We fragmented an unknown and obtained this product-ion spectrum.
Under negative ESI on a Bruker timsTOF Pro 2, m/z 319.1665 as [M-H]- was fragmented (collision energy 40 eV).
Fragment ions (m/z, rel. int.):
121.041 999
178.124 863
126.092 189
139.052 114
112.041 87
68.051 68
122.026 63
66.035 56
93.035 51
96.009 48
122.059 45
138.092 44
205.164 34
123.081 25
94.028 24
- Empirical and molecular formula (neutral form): C17H24N2O4
- Please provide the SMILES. NC(=O)c1ccc(CNC(=O)C2CC(O)(C3CCCCC3)C2)o1
- Molecule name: 5-{[(3-cyclohexyl-3-hydroxycyclobutyl)formamido]methyl}furan-2-carboxamide
